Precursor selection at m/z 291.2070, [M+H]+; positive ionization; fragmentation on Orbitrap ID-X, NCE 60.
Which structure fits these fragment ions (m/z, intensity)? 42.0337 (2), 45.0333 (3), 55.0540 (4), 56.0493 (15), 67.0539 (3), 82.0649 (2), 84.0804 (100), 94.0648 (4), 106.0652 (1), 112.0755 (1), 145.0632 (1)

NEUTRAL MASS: 290.1994
FORMULA: C17H26N2O2
PRECURSOR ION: C17H27N2O2+
DIAGNOSTIC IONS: 84.0804 = tetrahydropyridinium (piperidine type)
GROUPS: amide, alcohol, aniline nitrogen, benzene ring, piperidine
SMILES: CCC(C)C(O)C(=O)N1CCCC(Nc2ccccc2)C1
